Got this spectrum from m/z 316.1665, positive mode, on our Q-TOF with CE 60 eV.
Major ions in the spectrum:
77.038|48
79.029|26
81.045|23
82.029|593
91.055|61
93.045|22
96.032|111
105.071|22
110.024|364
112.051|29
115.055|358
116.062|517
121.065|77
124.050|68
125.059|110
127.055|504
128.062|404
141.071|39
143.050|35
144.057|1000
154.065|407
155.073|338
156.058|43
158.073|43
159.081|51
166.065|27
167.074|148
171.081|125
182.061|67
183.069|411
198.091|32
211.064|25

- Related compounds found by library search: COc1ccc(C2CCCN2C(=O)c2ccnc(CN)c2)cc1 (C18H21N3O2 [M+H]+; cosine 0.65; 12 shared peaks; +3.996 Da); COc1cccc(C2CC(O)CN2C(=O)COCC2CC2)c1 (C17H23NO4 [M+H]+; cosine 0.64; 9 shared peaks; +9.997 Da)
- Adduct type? [M+H]+
- Formula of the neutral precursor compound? C17H21N3O3
- Which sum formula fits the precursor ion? C17H22N3O3+
- Which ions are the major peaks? 154.065 C11H8N+; 144.057 C8H6N3+; 127.055 C10H7+; 116.062 C9H8+; 82.029 C4H4NO+
- Which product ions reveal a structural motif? 91.055 = benzyl/tropylium
- Write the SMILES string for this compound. O(CC)c1cc(N2CC(O)CC2c2cccc(OC)c2)ncn1
